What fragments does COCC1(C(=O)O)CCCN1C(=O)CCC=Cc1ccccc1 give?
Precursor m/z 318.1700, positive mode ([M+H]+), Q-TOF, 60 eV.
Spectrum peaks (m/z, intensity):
{"productMz": [67.0426,80.0507,81.0344,82.0291,82.0660,84.0816,85.0658,86.0608,91.0550,100.0396,100.0763,110.0606,114.0919,115.0547,117.0704,128.0713], "int": [6,3,2,4,71,5,7,6,50,4,10,19,75,100,81,14], "ion": ["C4H5N+","C5H6N+","C5H5O+","C4H4NO+","C5H8N+","C5H10N+","C5H9O+","C4H8NO+","C7H7+","C4H6NO2+","C5H10NO+","C6H8NO+","C6H12NO+","C9H7+","C9H9+","C6H10NO2+"]}
